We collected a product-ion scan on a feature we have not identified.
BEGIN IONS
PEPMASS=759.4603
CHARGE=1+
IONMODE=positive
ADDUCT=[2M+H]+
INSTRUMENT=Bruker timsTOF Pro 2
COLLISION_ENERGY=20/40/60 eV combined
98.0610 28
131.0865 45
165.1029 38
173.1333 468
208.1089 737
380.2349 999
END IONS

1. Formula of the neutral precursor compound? C23H29N3O2
2. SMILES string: O=C(c1cc(C(=O)NC2CCCc3ccc(C(C)C)cc32)c[nH]1)N1CCCC1
